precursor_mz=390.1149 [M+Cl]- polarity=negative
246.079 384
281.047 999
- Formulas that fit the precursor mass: C20H22ClN3O (+1.0 ppm), C12H23ClF5N3O (+1.5 ppm), C16H23FN3O3P (-1.7 ppm), C11H23F5N3O2P (+2.0 ppm), C14H23F2NO7 (+3.5 ppm); 30 CHNOPSFCl formulas within 5 ppm
- MolecularFormula: C20H22ClN3O
- How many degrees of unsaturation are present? 11
- What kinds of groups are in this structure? phenol, tertiary amine, aniline nitrogen, benzene ring, pyridine, aryl chloride
- Output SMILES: CCN(CC)Cc1cc(Nc2ccnc3cc(Cl)ccc23)ccc1O
- Chemical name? amodiaquine
- Instrument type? Orbitrap ID-X
- Which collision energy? 60% (normalized)
